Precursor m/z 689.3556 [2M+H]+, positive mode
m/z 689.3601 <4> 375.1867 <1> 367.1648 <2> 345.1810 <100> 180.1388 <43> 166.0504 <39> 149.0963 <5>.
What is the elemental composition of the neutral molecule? C19H24N2O4. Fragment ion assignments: 345.1810 C19H25N2O4+; 180.1388 C11H18NO+; 166.0504 C8H8NO3+; 149.0963 C10H13O+. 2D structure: COc1c(C)cc(CN(C)C(=O)Cn2c(C)cc(O)cc2=O)cc1C. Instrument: Bruker timsTOF Pro 2. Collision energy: 20 eV. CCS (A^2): 255.8.
